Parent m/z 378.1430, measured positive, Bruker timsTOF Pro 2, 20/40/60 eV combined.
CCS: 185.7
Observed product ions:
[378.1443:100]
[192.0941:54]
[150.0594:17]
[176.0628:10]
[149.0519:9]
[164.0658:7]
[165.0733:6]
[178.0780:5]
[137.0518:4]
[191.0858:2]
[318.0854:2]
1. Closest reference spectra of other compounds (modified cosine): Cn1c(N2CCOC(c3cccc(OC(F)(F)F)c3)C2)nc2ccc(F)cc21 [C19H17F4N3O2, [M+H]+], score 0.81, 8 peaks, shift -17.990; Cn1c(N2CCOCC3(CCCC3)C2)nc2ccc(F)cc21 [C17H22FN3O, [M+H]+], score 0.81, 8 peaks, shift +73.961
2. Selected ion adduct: [M+H]+
3. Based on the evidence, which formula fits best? C19H18F3N3O2
4. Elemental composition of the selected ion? C19H19F3N3O2+
5. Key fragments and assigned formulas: 178.0780 C9H9FN3+
6. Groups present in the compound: methoxy; benzene ring; morpholine; imidazole; aryl fluoride
7. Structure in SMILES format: n1c(N2CCOC(c3c(F)cc(F)cc3OC)C2)n(C)c2cc(F)ccc12
8. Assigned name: 2-[2-(2,4-difluoro-6-methoxyphenyl)morpholin-4-yl]-6-fluoro-1-methyl-1H-1,3-benzodiazole
